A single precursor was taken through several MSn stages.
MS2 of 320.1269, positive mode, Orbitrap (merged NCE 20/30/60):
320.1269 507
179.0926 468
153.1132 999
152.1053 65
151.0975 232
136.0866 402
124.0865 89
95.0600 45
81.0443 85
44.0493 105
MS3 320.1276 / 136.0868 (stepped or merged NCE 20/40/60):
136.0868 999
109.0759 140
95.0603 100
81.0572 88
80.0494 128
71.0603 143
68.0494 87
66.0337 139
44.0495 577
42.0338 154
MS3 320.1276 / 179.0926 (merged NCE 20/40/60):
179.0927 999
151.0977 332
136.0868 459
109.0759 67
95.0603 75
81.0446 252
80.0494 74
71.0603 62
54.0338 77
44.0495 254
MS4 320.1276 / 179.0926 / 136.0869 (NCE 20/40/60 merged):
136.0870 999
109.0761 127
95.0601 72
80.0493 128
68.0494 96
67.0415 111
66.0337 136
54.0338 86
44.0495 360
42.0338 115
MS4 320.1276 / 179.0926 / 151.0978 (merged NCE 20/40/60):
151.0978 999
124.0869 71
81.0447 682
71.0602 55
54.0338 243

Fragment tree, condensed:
C15H19ClN5O+, minus C8H9ClN2O gives C7H10N3+
C15H19ClN5O+, minus C7H8ClN gives C8H11N4O+, minus CHNO gives C7H10N3+
C15H19ClN5O+, minus C7H8ClN gives C8H11N4O+, minus CO gives C7H11N4+
{"adduct": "[M+H]+", "formula": "C15H18ClN5O", "smiles": "Cc1ccc(NC(=O)NCc2ccnc(N(C)C)n2)cc1Cl"}
